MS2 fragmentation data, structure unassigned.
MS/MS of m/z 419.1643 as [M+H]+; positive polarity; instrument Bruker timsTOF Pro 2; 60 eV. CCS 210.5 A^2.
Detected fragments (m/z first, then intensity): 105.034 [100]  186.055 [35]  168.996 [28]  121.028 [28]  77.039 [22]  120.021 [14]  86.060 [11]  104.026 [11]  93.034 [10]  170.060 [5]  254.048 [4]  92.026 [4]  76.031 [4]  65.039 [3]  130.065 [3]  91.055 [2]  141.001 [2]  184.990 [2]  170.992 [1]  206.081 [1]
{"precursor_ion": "C21H27N2O5S+", "diagnostic_ions": "105.034 = benzoyl; 77.039 = phenyl", "formula": "C21H26N2O5S", "groups": "amide, phenol, sulfonamide, benzene ring, morpholine", "smiles": "CC(C)(C)c1ccc(O)c(NC(=O)c2cccc(S(=O)(=O)N3CCOCC3)c2)c1"}
